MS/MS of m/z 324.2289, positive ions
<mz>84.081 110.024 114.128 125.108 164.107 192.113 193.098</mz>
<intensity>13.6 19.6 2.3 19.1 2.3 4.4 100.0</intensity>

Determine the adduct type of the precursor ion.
[M+H]+
Provide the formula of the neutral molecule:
C17H29N3O3
Q: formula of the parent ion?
C17H30N3O3+
Major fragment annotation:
193.098 C10H13N2O2+; 125.108 C7H13N2+; 84.081 C5H10N+
Structure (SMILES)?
c1(C(=O)NCC(O)C(CC)CC)c(C)nc(C(C)(C)C)[nH]c1=O
Structure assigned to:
2-tert-butyl-N-(3-ethyl-2-hydroxypentyl)-4-methyl-6-oxo-1,6-dihydropyrimidine-5-carboxamide
Which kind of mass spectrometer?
Bruker timsTOF Pro 2
Collision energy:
40 eV
Collision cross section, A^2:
188.8
